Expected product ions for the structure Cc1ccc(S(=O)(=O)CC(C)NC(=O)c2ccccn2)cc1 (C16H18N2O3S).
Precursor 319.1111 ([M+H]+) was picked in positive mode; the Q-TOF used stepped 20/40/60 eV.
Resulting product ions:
91.0546 (Intensität 1000)
319.1119 (Intensität 882)
78.0343 (Intensität 732)
105.0451 (Intensität 678)
155.0166 (Intensität 537)
197.0638 (Intensität 306)
163.0871 (Intensität 302)
106.0291 (Intensität 151)
139.0219 (Intensität 97)
123.0556 (Intensität 67)
301.1010 (Intensität 59)
65.0392 (Intensität 39)
259.0539 (Intensität 32)
145.0768 (Intensität 29)
157.0123 (Intensität 26)
199.0607 (Intensität 24)
133.1011 (Intensität 22)
Ion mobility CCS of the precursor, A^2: 174.2
